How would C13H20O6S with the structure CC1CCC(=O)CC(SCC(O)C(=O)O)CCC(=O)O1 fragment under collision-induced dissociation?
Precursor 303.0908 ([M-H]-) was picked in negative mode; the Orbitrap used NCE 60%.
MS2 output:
mass_to_charge = np.array([73.011, 98.991, 120.996, 175.039, 199.039, 203.034])
h = np.array([0.05, 0.10, 1.00, 0.41, 0.05, 0.05])
ann = ["", "", "C3H5O3S-", "", "", ""]
